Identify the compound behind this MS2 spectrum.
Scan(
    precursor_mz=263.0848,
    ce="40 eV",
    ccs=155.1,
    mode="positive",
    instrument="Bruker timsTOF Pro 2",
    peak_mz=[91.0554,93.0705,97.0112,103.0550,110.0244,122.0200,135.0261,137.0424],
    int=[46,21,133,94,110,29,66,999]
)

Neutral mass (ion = [M+H]+): 263.0848 - 1.0073 = 262.0775 Da.
Formula: C13H14N2O2S, -0.3 ppm, RDBE 8 (one of 34 candidates at 10 ppm).
Fragment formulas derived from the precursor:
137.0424 C8H9S+, loss of C5H6N2O2
135.0261 C8H7S+, loss of C5H8N2O2
110.0244 C5H4NO2+, loss of C8H11NS
97.0112 C5H5S+, loss of C8H10N2O2
Structural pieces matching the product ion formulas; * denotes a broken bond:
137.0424 *C1CCCc2sccc21
135.0261 *C1CCCc2sccc21
110.0244 *C(=O)c1ncoc1C
97.0112 *Cc1sccc1*
Conclusion: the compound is Cc1ocnc1C(=O)NC1CCCc2sccc21, formula C13H14N2O2S.
